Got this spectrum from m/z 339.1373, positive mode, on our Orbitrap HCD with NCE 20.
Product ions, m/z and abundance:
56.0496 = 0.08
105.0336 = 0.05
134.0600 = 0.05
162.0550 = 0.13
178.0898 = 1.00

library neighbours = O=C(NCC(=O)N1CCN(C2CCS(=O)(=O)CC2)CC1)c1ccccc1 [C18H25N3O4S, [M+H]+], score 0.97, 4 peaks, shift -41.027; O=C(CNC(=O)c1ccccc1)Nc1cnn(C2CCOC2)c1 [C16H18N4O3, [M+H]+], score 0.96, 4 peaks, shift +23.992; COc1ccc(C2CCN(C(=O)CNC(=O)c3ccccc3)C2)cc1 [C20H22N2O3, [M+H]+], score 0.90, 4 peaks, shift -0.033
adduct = [M+H]+
formula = C16H22N2O4S
fragments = 178.0898 C7H16NO2S+; 162.0550 C9H8NO2+; 134.0600 C8H8NO+; 105.0336 C7H5O+; 56.0496 C3H6N+
diagnostic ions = 105.0336 = benzoyl
groups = amide, sulfone, benzene ring
smiles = CC(C)CS(=O)(=O)C1CN(C(=O)CNC(=O)c2ccccc2)C1
